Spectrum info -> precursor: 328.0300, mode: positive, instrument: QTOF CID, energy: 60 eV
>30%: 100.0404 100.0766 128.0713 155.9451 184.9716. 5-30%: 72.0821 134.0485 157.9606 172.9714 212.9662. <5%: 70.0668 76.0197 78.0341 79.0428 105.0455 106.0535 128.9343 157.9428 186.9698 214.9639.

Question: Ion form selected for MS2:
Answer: [M+H]+
Question: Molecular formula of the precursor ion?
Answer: C12H15BrN3O3+
Question: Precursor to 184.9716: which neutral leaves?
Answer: C6H9NO3
Question: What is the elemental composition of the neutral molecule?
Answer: C12H14BrN3O3
Question: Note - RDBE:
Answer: 7
Question: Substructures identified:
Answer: lactone, amide, tertiary amine, pyridine, aryl bromide
Question: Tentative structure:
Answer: CN(CC(=O)Nc1ccc(Br)cn1)C1CCOC1=O
